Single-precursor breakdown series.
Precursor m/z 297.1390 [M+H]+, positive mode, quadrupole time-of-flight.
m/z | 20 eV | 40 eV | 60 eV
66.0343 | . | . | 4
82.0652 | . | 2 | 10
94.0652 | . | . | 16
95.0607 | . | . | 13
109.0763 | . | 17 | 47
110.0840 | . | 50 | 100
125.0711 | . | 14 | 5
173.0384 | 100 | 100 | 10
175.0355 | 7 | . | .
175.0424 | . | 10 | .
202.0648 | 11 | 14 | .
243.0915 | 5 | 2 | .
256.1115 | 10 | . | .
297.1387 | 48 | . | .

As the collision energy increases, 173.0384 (C6H9N2O2S+) gives way to 110.0840 (C6H10N2+) as the dominant ion.
Q: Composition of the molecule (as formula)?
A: C13H20N4O2S
Q: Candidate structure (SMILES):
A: Cc1nn(C)c(C)c1S(=O)(=O)N(CCC#N)CC1CC1
Q: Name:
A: N-(2-cyanoethyl)-N-(cyclopropylmethyl)-1,3,5-trimethyl-1H-pyrazole-4-sulfonamide
